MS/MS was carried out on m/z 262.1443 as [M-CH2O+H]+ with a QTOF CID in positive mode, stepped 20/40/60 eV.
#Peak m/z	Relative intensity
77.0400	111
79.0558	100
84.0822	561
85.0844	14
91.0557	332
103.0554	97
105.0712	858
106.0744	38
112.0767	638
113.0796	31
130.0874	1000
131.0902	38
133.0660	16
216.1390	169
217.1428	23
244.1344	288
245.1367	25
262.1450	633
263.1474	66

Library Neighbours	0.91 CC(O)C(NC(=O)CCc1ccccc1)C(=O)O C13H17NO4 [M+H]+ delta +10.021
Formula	C16H21NO4
Fragments	130.0874 C6H12NO2+; 112.0767 C6H10NO+; 105.0712 C8H9+
Smiles	CC(C)Oc1ccccc1CC(=O)N1CCC(C(=O)O)C1
